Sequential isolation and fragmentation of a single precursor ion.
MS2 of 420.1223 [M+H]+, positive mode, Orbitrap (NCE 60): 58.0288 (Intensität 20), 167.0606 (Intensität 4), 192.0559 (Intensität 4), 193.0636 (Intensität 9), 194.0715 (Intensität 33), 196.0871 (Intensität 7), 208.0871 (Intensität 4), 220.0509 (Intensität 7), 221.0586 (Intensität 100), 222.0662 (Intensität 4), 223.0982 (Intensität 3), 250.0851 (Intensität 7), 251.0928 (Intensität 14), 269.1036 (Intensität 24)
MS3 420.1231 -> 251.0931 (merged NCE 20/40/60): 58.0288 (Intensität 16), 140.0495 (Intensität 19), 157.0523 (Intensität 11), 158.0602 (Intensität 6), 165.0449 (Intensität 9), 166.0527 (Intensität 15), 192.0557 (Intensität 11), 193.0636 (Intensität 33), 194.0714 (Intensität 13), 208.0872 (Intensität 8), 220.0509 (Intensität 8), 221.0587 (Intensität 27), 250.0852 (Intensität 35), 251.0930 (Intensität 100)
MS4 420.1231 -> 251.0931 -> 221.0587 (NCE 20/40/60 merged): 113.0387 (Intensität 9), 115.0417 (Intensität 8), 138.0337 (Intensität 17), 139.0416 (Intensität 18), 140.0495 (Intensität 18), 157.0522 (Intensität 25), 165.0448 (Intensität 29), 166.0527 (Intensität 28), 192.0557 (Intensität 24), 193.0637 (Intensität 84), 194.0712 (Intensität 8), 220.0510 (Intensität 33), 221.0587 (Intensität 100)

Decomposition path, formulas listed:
C22H19ClN5O2+ -(C8H8ClNO)-> C14H11N4O+ -(CH4N)-> C13H7N3O+
1. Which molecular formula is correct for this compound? C22H18ClN5O2
2. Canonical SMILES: c1nc2cnc(C(=O)N(C)c3ccc(Cl)cc3)cn2c1-c1ccc(C(=O)NC)cc1
